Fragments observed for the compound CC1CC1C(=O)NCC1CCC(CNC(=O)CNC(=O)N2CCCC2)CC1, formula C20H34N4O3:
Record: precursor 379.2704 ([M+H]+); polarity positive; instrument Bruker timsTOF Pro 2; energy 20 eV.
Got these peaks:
98.060 64
127.087 102
155.082 999
225.197 24
235.181 36
308.197 22
379.271 119
